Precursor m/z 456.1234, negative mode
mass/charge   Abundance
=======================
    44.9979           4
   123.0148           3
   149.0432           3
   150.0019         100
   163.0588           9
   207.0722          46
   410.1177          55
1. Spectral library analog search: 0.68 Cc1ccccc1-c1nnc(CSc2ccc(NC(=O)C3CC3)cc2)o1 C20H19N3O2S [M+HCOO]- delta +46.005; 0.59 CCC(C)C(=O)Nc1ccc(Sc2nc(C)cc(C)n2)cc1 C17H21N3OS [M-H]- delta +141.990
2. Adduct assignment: [M+HCOO]-
3. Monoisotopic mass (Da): 411.1253
4. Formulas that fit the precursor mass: C21H21N3O4S (-0.2 ppm), C24H17F4NO (+1.4 ppm), C22H22NO5P (+4.0 ppm); 90 CHNOPSFCl formulas within 5 ppm
5. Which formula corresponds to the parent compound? C21H21N3O4S
6. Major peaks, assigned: 410.1177 C21H20N3O4S-; 207.0722 C11H13NOS-; 150.0019 C7H4NOS-
7. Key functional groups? amide; thioether; benzene ring
8. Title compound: N-[4-({[5-(2H-1,3-BENZODIOXOL-5-YL)-1,3,4-OXADIAZOL-2-YL]METHYL}SULFANYL)PHENYL]PENTANAMIDE
9. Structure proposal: CCCCC(=O)Nc1ccc(SCc2nnc(-c3ccc4c(c3)OCO4)o2)cc1
10. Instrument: Orbitrap ID-X
11. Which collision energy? merged NCE 15/20/60
